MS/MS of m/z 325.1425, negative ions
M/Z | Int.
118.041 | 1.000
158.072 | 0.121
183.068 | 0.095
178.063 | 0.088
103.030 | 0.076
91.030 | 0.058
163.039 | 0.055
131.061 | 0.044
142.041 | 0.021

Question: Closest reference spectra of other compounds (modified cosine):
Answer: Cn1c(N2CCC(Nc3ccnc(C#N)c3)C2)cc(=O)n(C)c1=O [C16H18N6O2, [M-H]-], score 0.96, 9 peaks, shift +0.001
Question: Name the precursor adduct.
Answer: [M-H]-
Question: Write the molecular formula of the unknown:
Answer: C16H18N6O2
Question: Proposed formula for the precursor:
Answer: C16H17N6O2-
Question: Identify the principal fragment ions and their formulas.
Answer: 178.063 C8H8N3O2-, 158.072 C9H8N3-, 131.061 C8H7N2-, 118.041 C6H4N3-, 103.030 C6H3N2-, 91.030 C5H3N2-
Question: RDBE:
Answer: 11
Question: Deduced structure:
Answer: Cn1c(N2CCC(Nc3ccc(C#N)nc3)C2)cc(=O)n(C)c1=O
Question: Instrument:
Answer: Bruker timsTOF Pro 2
Question: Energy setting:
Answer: 40 eV
Question: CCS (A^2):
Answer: 182.3
